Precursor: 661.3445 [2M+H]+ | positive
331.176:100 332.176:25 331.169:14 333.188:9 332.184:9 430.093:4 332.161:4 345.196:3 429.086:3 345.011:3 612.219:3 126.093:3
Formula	C17H22N4O3
Precursor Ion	C34H45N8O6+
Fragments	331.176 C17H23N4O3+
Smiles	Cc1noc(COc2ccc(NC(=O)CCC3CCNC3)cc2)n1
Instrument	Bruker timsTOF Pro 2
Collision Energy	20 eV
Ccs	238.4
